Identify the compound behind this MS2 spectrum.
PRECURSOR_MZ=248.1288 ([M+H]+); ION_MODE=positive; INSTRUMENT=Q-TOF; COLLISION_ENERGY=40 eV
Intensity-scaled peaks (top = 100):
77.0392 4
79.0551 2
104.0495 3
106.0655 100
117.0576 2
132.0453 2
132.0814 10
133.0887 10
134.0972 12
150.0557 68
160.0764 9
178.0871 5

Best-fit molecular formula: C14H17NO3. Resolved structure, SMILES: CC(C)C(=O)N1CCCc2c(C(=O)O)cccc21.
